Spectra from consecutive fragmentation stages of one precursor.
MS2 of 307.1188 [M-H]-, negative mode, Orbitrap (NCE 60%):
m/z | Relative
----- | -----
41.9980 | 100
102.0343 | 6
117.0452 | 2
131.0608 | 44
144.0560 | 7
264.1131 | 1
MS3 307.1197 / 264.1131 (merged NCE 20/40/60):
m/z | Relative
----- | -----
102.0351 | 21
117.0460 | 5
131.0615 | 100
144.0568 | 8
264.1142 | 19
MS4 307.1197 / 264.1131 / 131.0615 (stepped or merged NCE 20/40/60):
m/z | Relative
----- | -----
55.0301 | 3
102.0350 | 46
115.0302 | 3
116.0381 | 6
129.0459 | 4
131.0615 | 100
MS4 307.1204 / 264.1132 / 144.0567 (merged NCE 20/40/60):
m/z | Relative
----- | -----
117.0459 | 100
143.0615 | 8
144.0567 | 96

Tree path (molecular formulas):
C17H15N4O2-, minus CHNO gives C16H14N3O-, minus C8H7NO gives C8H7N2-
C17H15N4O2-, minus CHNO gives C16H14N3O-, minus C8H8O gives C8H6N3-
- Formula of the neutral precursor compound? C17H16N4O2
- Annotated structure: NC(=O)Cn1c(CNC(=O)c2ccccc2)nc2ccccc21
